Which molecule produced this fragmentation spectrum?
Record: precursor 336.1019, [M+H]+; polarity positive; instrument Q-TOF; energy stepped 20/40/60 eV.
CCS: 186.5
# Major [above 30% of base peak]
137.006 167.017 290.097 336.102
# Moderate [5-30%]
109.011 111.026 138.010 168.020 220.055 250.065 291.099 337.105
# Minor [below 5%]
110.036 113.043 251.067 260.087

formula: C15H17N3O4S
name: 2-methyl-2-(4-{4H,6H,7H-thieno[3,2-c]pyran-2-amido}-1H-pyrazol-1-yl)propanoic acid
smiles: CC(C)(C(=O)O)n1cc(NC(=O)c2cc3c(s2)CCOC3)cn1
